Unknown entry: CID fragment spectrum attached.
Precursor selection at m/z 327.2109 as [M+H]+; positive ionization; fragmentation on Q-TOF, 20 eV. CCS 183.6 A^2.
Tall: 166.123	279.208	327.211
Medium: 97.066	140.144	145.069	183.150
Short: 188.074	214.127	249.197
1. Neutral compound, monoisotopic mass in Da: 326.2028
2. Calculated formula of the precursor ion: C17H31N2O2S+
3. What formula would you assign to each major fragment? 279.208 C16H27N2O2+, 166.123 C10H16NO+, 145.069 C7H13OS+
4. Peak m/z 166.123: C10H16NO+
5. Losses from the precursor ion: CH4S (methanethiol) to 279.208
6. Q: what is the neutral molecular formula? C17H30N2O2S
7. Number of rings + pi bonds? 4
8. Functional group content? urea, thioether, piperidine
9. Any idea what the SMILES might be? CSC1(CNC(=O)N2CCC3(CCCC3)CC2)CCOCC1
